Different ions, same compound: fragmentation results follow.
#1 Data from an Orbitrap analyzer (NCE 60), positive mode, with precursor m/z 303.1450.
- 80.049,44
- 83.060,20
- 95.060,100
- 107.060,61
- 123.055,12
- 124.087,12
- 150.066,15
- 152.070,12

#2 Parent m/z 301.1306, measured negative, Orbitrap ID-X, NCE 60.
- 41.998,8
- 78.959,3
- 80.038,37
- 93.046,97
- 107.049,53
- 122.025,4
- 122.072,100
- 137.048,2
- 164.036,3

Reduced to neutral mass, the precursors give 302.1377 from 303.1450 as [M+H]+; 302.1379 from 301.1306 as [M-H]-.
Neutral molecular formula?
C15H18N4O3
Determine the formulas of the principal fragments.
from the [M-H]- precursor, 122.072 C6H8N3-; 107.049 C5H5N3-; 93.046 C5H5N2-; 80.038 C4H4N2-; 41.998 CNO-
Can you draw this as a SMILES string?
COc1ccc(NC(=O)N2CCc3nc[nH]c3C2)cc1OC
Name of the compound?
N-(3,4-DIMETHOXYPHENYL)-1H,4H,5H,6H,7H-IMIDAZO[4,5-C]PYRIDINE-5-CARBOXAMIDE
